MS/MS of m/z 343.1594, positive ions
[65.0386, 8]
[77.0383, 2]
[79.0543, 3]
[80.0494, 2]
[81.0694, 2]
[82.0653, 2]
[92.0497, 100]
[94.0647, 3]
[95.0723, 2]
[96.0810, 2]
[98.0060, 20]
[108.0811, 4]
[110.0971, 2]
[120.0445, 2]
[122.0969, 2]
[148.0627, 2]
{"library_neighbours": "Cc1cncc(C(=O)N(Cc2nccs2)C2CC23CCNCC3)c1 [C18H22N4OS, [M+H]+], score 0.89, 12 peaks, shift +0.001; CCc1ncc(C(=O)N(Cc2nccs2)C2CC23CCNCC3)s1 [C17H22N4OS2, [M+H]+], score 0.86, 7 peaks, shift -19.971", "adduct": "[M+H]+", "neutral_mass": "342.1514", "formula": "C18H22N4OS", "rdbe": "10", "smiles": "Cc1cccc(C(=O)N(Cc2nccs2)C2CC23CCNCC3)n1", "name": "N-{6-azaspiro[2.5]octan-1-yl}-6-methyl-N-[(1,3-thiazol-2-yl)methyl]pyridine-2-carboxamide", "instrument": "Bruker timsTOF Pro 2", "collision_energy": "60 eV", "ccs": "180.3"}
